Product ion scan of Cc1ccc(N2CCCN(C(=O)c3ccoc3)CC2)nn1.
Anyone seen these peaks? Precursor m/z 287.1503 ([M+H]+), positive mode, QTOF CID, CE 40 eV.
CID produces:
SMALL PEAKS [up to 5%]: 124.040 [C6H6NO2+]; 136.087 [C7H10N3+]; 148.088 [C8H10N3+]; 287.150 [C15H19N4O2+]
MID-SIZE PEAKS [5 to 30%]: 122.072 [C6H8N3+]; 150.103 [C8H12N3+]; 152.071 [C8H10NO2+]
BIG PEAKS [over 30%]: 95.013 [C5H3O2+]
Ion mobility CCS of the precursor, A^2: 159.7
